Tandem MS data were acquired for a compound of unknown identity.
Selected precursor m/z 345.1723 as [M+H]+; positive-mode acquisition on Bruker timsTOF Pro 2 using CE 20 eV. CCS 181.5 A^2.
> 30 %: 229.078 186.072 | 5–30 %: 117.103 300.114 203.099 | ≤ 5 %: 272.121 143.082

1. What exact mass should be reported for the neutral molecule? 344.1649
2. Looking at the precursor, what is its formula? C18H22FN4O2+
3. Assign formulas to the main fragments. 300.114 C16H15FN3O2+; 229.078 C13H10FN2O+; 203.099 C12H12FN2+; 186.072 C12H9FN+; 117.103 C5H13N2O+
4. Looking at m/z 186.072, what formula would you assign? C12H9FN+
5. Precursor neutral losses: C2H7N (dimethylamine or ethylamine) to 300.114
6. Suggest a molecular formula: C18H21FN4O2
7. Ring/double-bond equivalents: 10
8. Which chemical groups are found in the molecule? amide; urea; benzene ring; pyridine; aryl fluoride
9. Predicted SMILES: CC(NC(=O)NC(c1cccc(F)c1)c1ccccn1)C(=O)N(C)C
